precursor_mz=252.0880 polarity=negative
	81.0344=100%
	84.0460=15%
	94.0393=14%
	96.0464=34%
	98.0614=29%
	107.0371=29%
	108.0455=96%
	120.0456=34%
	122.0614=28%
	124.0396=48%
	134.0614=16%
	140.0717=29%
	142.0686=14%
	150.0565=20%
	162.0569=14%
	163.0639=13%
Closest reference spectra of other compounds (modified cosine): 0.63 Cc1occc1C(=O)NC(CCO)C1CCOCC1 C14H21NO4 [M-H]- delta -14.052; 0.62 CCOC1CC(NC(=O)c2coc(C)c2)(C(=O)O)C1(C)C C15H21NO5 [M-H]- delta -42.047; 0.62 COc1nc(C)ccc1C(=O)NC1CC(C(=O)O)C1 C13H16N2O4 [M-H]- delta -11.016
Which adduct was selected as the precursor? [M-H]-
Neutral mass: 253.0950
Which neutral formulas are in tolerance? C12H15NO5 (+1.0 ppm), C13H16FNOS (+6.4 ppm), C10H20FNOS2 (-6.9 ppm); 10 CHNOPSFCl formulas within 10 ppm
Deduce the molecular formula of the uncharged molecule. C12H15NO5
Sum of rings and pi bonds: 6
Translate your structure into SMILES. Cc1occc1C(=O)N1CCCC(O)(C(=O)O)C1
Instrument: Bruker timsTOF Pro 2
Which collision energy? 60 eV
CCS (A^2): 157.4
